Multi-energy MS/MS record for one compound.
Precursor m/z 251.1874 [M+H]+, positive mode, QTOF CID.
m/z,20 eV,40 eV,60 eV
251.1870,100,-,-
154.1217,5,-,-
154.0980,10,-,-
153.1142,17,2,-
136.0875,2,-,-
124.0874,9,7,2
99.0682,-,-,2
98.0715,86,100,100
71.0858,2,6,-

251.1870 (C13H23N4O+) rules the low-energy spectrum, and 98.0715 (C4H8N3+) rules the high-energy one.
- Which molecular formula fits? C13H22N4O
- Write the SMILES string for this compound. CCC(C)CC(=O)N1CC(n2nc(C)nc2C)C1
